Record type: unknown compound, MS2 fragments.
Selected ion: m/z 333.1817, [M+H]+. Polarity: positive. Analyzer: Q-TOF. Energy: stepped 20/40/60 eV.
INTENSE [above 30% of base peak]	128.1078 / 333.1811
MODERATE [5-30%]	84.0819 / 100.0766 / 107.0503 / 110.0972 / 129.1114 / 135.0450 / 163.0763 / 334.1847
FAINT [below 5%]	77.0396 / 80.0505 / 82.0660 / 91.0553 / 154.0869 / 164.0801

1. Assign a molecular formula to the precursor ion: C18H25N2O4+
2. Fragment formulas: 128.1078 C7H14NO+, 107.0503 C7H7O+, 100.0766 C5H10NO+
3. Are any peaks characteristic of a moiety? 100.0766 = methylene-morpholinium; 77.0396 = phenyl
4. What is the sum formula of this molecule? C18H24N2O4
5. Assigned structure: CCOC(=O)c1ccc(CNC(=O)N2CCOC3(CCC3)C2)cc1
